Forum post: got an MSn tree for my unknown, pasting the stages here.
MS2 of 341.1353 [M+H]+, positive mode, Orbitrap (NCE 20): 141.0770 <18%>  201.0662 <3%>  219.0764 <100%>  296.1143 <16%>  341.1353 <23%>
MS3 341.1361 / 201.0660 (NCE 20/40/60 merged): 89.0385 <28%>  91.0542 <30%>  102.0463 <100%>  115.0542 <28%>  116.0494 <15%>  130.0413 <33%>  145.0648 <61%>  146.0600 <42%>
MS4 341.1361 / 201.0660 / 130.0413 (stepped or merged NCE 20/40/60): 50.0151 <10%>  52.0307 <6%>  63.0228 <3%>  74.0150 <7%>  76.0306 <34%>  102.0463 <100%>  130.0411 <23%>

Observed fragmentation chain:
C16H17N6O3+, minus C5H8N4O gives C11H9N2O2+
{"formula": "C16H16N6O3", "smiles": "COc1cccc(-c2cc(C(=O)Nc3cnn(CC(N)=O)c3)[nH]n2)c1"}
